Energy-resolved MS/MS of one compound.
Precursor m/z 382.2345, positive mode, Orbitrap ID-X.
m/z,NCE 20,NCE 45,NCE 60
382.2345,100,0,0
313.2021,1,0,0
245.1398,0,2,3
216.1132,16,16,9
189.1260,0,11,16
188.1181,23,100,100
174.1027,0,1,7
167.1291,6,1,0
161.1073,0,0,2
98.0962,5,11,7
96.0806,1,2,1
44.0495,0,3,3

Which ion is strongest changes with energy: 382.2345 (C20H28N7O+) at the low end, 188.1181 (C11H14N3+) at the high end.
{"adduct": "[M+H]+", "fragments": "216.1132 C12H14N3O+; 189.1260 C11H15N3+; 188.1181 C11H14N3+; 98.0962 C6H12N+", "formula": "C20H27N7O", "smiles": "Cc1nc2c(c(C)nn2C)c(C)c1CC(=O)N1CCCC(Cn2ccnn2)C1"}
